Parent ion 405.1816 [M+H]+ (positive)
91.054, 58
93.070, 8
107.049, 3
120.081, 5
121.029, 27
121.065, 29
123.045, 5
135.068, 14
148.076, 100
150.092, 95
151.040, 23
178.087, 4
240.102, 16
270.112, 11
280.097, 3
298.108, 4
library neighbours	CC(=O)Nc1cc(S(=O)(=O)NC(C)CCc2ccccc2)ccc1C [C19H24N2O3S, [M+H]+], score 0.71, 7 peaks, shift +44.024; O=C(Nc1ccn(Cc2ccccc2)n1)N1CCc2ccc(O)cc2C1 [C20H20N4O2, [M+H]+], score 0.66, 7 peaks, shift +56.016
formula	C24H24N2O4
diagnostic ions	91.054 = benzyl/tropylium
groups	amide; methoxy; benzene ring
smiles	COc1ccc(C)cc1NC(=O)COc1ccccc1C(=O)NCc1ccccc1
instrument	Bruker timsTOF Pro 2
collision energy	40 eV
ccs	209.2
